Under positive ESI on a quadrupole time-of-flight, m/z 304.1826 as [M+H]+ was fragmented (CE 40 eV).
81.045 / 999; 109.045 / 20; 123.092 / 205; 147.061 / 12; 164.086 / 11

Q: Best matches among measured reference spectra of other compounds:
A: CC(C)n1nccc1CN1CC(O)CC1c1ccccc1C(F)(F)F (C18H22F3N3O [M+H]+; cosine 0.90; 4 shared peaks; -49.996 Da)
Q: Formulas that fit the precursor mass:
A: C14H23F2N3O2 (-1.7 ppm), C17H22FN3O (+2.1 ppm), C14H26FN3OS (-9.0 ppm); 16 CHNOPSFCl formulas within 10 ppm
Q: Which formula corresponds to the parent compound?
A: C17H22FN3O
Q: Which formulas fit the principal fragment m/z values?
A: 123.092 C7H11N2+, 81.045 C4H5N2+
Q: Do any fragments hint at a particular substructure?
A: 109.045 = fluorobenzyl
Q: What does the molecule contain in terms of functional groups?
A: alcohol; tertiary amine; benzene ring; pyrrolidine; pyrazole; aryl fluoride
Q: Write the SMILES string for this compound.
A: CC(C)n1nccc1CN1CC(O)CC1c1ccc(F)cc1
Q: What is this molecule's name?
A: 5-(4-fluorophenyl)-1-{[1-(propan-2-yl)-1H-pyrazol-5-yl]methyl}pyrrolidin-3-ol
